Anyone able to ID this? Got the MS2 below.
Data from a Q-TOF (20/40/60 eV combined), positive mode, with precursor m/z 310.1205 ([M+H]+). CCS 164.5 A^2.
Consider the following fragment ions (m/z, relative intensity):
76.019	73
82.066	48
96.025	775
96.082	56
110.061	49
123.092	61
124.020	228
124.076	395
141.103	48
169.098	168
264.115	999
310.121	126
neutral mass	309.1125
precursor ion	C14H17FN3O4+
fragments	264.115 C13H15FN3O2+; 141.103 C7H13N2O+; 124.020 C6H3FNO+; 110.061 C6H8NO+; 96.082 C6H10N+; 96.025 C5H3FN+; 82.066 C5H8N+
neutral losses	CH2O2 (formic acid (or H2O + CO)) to 264.115
formula	C14H16FN3O4
rdbe	8
groups	carboxylic acid, amide, pyridine, piperidine, aryl fluoride
smiles	CNC(=O)C1CCC(C(=O)O)N(C(=O)c2ccc(F)cn2)C1
